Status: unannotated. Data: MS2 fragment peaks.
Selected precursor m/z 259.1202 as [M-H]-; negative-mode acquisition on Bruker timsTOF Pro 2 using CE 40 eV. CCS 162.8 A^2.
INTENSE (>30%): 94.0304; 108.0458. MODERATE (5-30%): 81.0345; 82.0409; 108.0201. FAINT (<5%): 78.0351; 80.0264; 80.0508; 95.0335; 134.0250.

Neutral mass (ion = [M-H]-): 259.1202 + 1.0073 = 260.1275 Da.
Mass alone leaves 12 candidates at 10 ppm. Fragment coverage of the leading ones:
C13H16N4O2 +0.6 ppm, 99%
C10H17FN4O3 -3.8 ppm, 99%
C8H17ClN8 +3.9 ppm, 99%
The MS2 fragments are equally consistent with C13H16N4O2 and with C8H17ClN8; C13H16N4O2 is the formula (+0.6 ppm, RDBE 8).
Taking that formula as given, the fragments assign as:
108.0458 C6H6NO-, loss of C7H9N3O
108.0201 C4H2N3O-, loss of C9H13NO
94.0304 C5H4NO-, loss of C8H11N3O
82.0409 C3H4N3-, loss of C10H11NO2
80.0264 C3H2N3-, loss of C10H13NO2
Fragment-to-structure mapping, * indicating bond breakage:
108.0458 *Cn1ccccc1=O
108.0201 *C(=O)Nc1ccnn1*
94.0304 *n1ccccc1=O
82.0409 *Nc1ccnn1*
Structure: CC(C)n1nccc1NC(=O)Cn1ccccc1=O (C13H16N4O2).
